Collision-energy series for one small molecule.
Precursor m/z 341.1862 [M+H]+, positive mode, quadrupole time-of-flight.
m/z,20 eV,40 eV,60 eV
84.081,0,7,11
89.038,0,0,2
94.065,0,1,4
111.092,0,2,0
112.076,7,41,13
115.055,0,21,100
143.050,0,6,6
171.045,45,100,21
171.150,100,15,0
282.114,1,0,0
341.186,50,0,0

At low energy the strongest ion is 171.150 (C9H19N2O+), but at high energy 115.055 (C9H7+) outgrows it.
fragments: 171.150 C9H19N2O+; 171.045 C11H7O2+; 115.055 C9H7+; 112.076 C6H10NO+; 84.081 C5H10N+
formula: C20H24N2O3
name: 1-(3-hydroxynaphthalene-2-carbonyl)-N-(propan-2-yl)piperidine-4-carboxamide
smiles: CC(C)NC(=O)C1CCN(C(=O)c2cc3ccccc3cc2O)CC1
